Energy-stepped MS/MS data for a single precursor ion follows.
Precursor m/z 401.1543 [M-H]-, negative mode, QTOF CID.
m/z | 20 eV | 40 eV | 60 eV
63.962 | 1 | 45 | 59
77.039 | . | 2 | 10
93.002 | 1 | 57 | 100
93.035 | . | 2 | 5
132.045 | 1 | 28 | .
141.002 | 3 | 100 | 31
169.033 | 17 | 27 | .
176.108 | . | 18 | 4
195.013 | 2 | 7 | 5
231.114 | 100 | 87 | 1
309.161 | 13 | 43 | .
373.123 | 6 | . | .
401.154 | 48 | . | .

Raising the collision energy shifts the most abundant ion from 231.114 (C13H15N2O2-) to 93.002 (C2H5O2S-).
MolecularFormula:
C21H26N2O4S
Proposed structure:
CCC(C)NC(=O)c1ccc(CNC(=O)c2ccccc2S(=O)(=O)CC)cc1
